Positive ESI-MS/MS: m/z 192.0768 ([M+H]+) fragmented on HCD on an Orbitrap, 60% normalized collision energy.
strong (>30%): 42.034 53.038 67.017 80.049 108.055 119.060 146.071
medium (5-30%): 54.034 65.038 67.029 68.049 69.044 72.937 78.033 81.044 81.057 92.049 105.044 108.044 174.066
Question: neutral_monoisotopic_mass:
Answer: 191.0695
Question: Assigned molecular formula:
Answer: C9H9N3O2
Question: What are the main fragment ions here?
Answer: 174.066 C9H8N3O+, 146.071 C8H8N3+
Question: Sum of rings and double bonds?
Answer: 7
Question: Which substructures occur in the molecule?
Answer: carboxylic acid, pyrazole, pyrimidine
Question: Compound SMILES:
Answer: Cc1nc2ccnn2c(C)c1C(=O)O
Question: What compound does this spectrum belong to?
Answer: 5,7-dimethylpyrazolo[1,5-a]pyrimidine-6-carboxylic acid
